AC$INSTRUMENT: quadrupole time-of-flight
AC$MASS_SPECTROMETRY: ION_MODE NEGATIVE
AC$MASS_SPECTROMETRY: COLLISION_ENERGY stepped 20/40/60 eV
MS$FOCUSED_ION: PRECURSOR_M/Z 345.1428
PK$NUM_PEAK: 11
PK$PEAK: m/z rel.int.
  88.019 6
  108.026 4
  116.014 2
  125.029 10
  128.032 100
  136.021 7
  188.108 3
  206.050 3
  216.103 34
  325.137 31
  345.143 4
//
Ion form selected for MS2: [M-H]-
MolecularFormula: C19H20F2N2O2
functional_groups: amide; benzene ring; aryl fluoride
Any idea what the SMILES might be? CCC(NC(=O)CCC(=O)Nc1c(F)cccc1F)c1ccccc1
